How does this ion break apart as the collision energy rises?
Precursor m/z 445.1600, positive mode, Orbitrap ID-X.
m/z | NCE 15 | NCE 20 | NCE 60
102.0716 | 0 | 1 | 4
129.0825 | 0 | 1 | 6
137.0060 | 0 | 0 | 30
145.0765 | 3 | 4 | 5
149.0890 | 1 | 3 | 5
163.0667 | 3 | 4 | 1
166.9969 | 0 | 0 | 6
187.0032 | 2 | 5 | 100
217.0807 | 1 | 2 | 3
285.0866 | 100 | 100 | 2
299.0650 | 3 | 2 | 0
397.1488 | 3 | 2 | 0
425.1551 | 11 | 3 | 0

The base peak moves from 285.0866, C13H15F2N2OS+, at the lowest energy to 187.0032, C8H5F2OS+, at the highest.
Q: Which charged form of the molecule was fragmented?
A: [M+H]+
Q: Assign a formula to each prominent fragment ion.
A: 425.1551 C21H22FN6OS+, 285.0866 C13H15F2N2OS+, 187.0032 C8H5F2OS+, 137.0060 C7H5OS+
Q: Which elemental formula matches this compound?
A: C21H22F2N6OS
Q: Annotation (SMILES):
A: Cc1ccc(-n2nnnc2CN2CCN(C(=O)c3ccccc3SC(F)F)CC2)cc1
